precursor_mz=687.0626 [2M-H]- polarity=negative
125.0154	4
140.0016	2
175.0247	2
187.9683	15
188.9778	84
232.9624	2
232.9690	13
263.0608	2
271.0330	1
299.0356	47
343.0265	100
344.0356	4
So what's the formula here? C12H13ClN4O4S. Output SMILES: Cc1c(Cl)cc(S(=O)(=O)Nc2nnn(C)c2C)cc1C(=O)O. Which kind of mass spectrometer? Bruker timsTOF Pro 2. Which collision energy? 40 eV. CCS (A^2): 234.6.
